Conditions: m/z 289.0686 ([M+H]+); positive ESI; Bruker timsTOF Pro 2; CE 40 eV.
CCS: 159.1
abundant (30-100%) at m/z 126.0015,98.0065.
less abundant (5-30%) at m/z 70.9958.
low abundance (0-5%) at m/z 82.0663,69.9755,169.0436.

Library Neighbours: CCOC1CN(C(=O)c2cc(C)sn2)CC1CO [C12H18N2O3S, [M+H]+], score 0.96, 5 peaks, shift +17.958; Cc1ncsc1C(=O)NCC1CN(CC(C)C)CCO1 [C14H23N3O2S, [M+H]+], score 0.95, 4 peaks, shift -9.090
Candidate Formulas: C14H7F3N4 (-3.3 ppm), C11H16N2O3S2 (+3.8 ppm), C16H10F2O3 (+5.3 ppm), C13H14F2O3S (-6.4 ppm); 56 CHNOPSFCl formulas within 10 ppm
Formula: C11H16N2O3S2
Fragments: 126.0015 C5H4NOS+, 98.0065 C4H4NS+, 70.9958 C3H3S+
Rdbe: 5
Groups: amide; sulfone; pyrrolidine
Smiles: Cc1cc(C(=O)N2CCC(CS(C)(=O)=O)C2)ns1
Name: 3-[3-(methanesulfonylmethyl)pyrrolidine-1-carbonyl]-5-methyl-1,2-thiazole
